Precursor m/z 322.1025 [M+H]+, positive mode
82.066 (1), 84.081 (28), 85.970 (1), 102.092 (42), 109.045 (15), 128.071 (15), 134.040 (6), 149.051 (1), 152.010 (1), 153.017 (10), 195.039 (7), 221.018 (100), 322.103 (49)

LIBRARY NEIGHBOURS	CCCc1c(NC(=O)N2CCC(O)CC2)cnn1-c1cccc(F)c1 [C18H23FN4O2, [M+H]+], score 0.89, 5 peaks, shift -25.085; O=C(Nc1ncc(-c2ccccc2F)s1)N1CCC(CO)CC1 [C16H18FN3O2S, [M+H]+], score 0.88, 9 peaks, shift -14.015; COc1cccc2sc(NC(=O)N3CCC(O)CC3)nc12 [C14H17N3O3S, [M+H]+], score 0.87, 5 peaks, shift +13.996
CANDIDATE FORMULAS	C15H16FN3O2S (+1.5 ppm), C11H16FN3O7 (-6.2 ppm), C15H13F2N3O3 (+8.5 ppm); 62 CHNOPSFCl formulas within 10 ppm
FORMULA	C15H16FN3O2S
FRAGMENTS	221.018 C10H6FN2OS+, 195.039 C9H8FN2S+, 128.071 C6H10NO2+, 109.045 C7H6F+, 102.092 C5H12NO+, 84.081 C5H10N+
SMILES	O=C(Nc1ncc(-c2ccccc2F)s1)N1CCC(O)CC1
INSTRUMENT	Bruker timsTOF Pro 2
COLLISION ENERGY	20/40/60 eV combined
CCS	176.9
